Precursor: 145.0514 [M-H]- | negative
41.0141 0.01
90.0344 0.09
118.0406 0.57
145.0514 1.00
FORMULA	C7H6N4
CLASS	Pyridyltriazoles
GROUPS	pyridine
SMILES	c1cncc(-c2cn[nH]n2)c1
INSTRUMENT	Orbitrap ID-X
COLLISION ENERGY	NCE 20
